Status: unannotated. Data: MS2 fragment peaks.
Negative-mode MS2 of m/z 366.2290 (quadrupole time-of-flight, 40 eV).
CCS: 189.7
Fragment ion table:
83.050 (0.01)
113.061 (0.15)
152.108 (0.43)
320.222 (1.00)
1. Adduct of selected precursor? [M+HCOO]-
2. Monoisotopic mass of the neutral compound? 321.2304
3. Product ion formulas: 320.222 C19H30NO3-, 152.108 C9H14NO-, 113.061 C6H9O2-
4. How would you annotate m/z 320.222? C19H30NO3-
5. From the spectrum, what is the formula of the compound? C19H31NO3
6. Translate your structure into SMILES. O=C(CC1CC2CCC1C2)NC(C1CC1)C1(CO)CCOCC1
